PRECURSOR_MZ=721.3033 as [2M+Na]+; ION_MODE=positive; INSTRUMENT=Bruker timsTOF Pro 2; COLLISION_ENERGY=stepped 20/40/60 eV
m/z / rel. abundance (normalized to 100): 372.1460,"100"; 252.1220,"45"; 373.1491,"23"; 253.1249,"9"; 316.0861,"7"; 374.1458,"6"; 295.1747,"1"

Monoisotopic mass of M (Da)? 349.1572
Give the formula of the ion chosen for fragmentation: C32H46N10NaO4S2+
Note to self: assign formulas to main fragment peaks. 316.0861 C14H14N5O2S+; 252.1220 C12H15N5Na+
Interpret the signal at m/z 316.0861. C14H14N5O2S+
Identify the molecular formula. C16H23N5O2S
RDB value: 8
What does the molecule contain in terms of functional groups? sulfone, pyridine, piperidine
Compound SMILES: CC(C)(C)S(=O)(=O)c1ccc(N2CCC(n3cncn3)CC2)cn1
